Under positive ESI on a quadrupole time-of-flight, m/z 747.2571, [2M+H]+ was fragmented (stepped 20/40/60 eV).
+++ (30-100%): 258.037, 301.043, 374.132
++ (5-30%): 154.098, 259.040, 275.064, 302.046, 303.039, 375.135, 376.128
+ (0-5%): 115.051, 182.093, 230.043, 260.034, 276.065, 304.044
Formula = C14H23N5O3S2
Smiles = CC(Sc1nnc(N2CCOCC2)s1)C(=O)NC(=O)NC(C)(C)C
